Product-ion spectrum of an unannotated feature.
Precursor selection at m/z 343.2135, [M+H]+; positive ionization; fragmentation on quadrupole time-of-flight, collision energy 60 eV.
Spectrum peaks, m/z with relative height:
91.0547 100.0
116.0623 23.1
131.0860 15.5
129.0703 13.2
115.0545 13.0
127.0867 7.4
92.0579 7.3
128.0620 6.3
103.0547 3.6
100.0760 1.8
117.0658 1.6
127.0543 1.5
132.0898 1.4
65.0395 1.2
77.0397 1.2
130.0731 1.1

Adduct [M+H]+ -> M = 343.2135 - 1.0073 = 342.2062 Da
Filtering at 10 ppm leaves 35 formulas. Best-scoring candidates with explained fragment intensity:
C19H26N4O2 +1.9 ppm, 98%
C12H23FN10O +6.4 ppm, 94%
C15H22N10 +9.7 ppm, 88%
C24H26N2 -9.9 ppm, 88%
Fragment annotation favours C19H26N4O2, with a +1.9 ppm error and RDBE of 9.
Assign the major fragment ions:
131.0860 C10H11+, loss of C9H16N4O2
129.0703 C10H9+, loss of C9H18N4O2
128.0620 C10H8+, loss of C9H19N4O2
127.0867 C6H11N2O+, loss of C13H16N2O
116.0623 C9H8+, loss of C10H19N4O2
115.0545 C9H7+, loss of C10H20N4O2
91.0547 C7H7+, loss of C12H20N4O2; benzyl/tropylium
Putative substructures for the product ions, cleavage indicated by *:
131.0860 *C1CC(c2ccccc2)C1
129.0703 *C1CC(c2ccccc2)C1
127.0867 *c1nc(C(C)(C)C)no1
116.0623 *CC(C*)c1ccccc1
The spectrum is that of 1-[1-(3-tert-butyl-1,2,4-oxadiazol-5-yl)ethyl]-3-[(1r,3r)-3-phenylcyclobutyl]urea, C19H26N4O2, SMILES CC(NC(=O)NC1CC(c2ccccc2)C1)c1nc(C(C)(C)C)no1.
